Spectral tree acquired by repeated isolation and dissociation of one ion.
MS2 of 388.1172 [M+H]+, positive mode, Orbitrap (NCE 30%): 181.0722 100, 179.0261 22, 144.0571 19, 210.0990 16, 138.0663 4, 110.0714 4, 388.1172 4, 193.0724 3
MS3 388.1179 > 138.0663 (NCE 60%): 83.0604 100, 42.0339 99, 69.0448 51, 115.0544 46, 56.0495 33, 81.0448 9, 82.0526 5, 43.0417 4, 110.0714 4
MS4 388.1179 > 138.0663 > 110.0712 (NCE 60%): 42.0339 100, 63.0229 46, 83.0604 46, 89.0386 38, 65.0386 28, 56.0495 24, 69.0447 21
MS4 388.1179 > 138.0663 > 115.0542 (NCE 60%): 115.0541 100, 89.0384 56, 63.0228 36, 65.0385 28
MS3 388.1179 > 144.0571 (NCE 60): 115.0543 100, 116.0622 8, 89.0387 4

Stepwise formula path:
C18H19ClN5O3+ -(C12H11ClN2O2)-> C6H8N3O+ -(CO)-> C5H8N3+
formula: C18H18ClN5O3
smiles: Cn1ccnc1C1(CNC(=O)C2CC2c2ccc(Cl)cc2)NC(=O)NC1=O
